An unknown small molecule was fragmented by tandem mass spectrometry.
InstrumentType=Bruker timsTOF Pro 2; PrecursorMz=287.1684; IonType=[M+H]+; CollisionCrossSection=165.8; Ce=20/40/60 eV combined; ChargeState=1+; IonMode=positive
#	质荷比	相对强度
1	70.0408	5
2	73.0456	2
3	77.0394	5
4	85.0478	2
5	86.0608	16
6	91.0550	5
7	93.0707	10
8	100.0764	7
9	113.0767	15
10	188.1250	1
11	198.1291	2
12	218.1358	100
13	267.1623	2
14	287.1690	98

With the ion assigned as [M+H]+, the free molecule has mass 287.1684 - 1.0073 = 286.1611.
Of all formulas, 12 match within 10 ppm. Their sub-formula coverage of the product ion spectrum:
C15H24ClFN2 -0.3 ppm, 23%
C13H20F2N4O +2.1 ppm, 99%
C15H26O3S +3.0 ppm, 74%
C13H23FN4S -5.7 ppm, 98%
C16H19FN4 +6.1 ppm, 98%
C13H20F2N4O accounts for m/z 188.1250 as C10H16F2N+, something the runner-up C16H19FN4 cannot do.
Result: C13H20F2N4O explains the most MS/MS signal at +2.1 ppm, RDBE 5.
Peak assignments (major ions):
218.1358 C11H18F2NO+, loss of C2H3N3
113.0767 C7H10F+, loss of C6H11FN4O
100.0764 C5H10NO+, loss of C8H11F2N3; methylene-morpholinium
86.0608 C4H8NO+, loss of C9H13F2N3
70.0408 C2H4N3+, loss of C11H17F2NO
Fragments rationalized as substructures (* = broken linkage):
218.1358 *C1COCCN1CC1CCC(F)(F)CC1
100.0764 *CN1CCOCC1*
86.0608 *C1COCCN1*
70.0408 *c1nc[nH]n1
The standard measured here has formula C13H20F2N4O and structure C1OCCN(CC2CCC(F)(F)CC2)C1c1nc[nH]n1.
